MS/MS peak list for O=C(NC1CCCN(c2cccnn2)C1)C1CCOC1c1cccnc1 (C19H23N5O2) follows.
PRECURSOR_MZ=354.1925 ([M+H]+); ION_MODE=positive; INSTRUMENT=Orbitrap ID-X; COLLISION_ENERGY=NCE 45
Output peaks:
205.108 / 93 | 179.129 / 27 | 176.070 / 2 | 162.102 / 100 | 152.107 / 5 | 150.091 / 16 | 134.071 / 17 | 108.055 / 14 | 69.033 / 6
